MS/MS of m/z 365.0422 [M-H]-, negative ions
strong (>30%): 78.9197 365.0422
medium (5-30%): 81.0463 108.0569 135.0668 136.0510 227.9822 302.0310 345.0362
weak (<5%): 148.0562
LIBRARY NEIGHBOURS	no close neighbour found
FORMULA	C15H16BrFN4O
FRAGMENTS	345.0362 C15H14BrN4O-; 227.9822 C9H8BrFN-; 148.0562 C9H7FN-; 136.0510 C6H6N3O-; 135.0668 C6H7N4-; 108.0569 C5H6N3-; 81.0463 C4H5N2-; 78.9197 Br-
SMILES	Cn1nccc1CNC(=O)N1CCc2c(Br)ccc(F)c2C1
NAME	5-bromo-8-fluoro-N-[(1-methyl-1H-pyrazol-5-yl)methyl]-1,2,3,4-tetrahydroisoquinoline-2-carboxamide
INSTRUMENT	Bruker timsTOF Pro 2
COLLISION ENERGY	20/40/60 eV combined
CCS	176.3
